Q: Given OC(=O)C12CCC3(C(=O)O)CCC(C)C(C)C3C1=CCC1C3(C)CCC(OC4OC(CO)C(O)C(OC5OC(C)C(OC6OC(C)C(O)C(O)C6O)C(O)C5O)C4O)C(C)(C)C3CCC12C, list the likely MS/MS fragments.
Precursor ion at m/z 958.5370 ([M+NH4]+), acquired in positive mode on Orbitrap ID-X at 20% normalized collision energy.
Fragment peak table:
strong (>30%): 129.0543 293.1232 85.0281 111.0438 239.0915 147.0650 469.3309 423.3260 273.0970 309.1187 257.1019
medium (5-30%): 275.1135 163.0596 71.0488 237.0763 255.0872
